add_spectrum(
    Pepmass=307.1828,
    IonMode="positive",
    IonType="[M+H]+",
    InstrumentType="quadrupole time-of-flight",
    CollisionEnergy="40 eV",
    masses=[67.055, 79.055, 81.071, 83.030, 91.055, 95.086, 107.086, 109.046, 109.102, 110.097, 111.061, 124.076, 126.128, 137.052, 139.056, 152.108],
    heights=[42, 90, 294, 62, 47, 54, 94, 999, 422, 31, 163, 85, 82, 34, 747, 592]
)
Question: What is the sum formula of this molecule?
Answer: C17H23FN2O2
Question: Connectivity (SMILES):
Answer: COc1ccc(F)cc1CNC(=O)N1CCC2(CCC2)CC1
